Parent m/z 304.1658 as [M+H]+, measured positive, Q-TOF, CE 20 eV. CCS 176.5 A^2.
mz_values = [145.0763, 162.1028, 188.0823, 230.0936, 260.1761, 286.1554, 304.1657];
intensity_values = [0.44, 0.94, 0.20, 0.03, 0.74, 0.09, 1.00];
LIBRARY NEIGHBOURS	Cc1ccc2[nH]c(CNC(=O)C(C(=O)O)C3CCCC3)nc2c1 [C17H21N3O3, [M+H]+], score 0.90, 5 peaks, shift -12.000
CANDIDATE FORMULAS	C8H23ClFN7O2 (-0.2 ppm), C16H21N3O3 (+0.8 ppm), C16H24ClF2N (+6.6 ppm), C10H23F2N3O5 (-6.8 ppm); 20 CHNOPSFCl formulas within 10 ppm
FORMULA	C16H21N3O3
FRAGMENTS	286.1554 C16H20N3O2+; 260.1761 C15H22N3O+; 188.0823 C10H10N3O+; 162.1028 C9H12N3+; 145.0763 C9H9N2+
SMILES	CC(C)(C)C(C(=O)O)C(=O)NCc1nc2cc(C)ccc2[nH]1
